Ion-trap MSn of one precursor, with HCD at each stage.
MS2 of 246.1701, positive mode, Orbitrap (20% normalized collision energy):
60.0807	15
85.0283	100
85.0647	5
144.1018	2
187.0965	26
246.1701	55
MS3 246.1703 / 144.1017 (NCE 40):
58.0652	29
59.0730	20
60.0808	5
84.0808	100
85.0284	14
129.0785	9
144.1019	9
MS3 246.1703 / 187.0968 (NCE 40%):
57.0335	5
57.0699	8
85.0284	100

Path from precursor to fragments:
C12H24NO4+, minus C5H10O2 gives C7H14NO2+
C12H24NO4+, minus C3H9N gives C9H15O4+
- Which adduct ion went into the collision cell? [M]+
- Give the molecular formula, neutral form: C12H24NO4+
- Compound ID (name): Valerylcarnitine
- Canonical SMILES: CCCCC(=O)OC(CC(=O)O)C[N+](C)(C)C
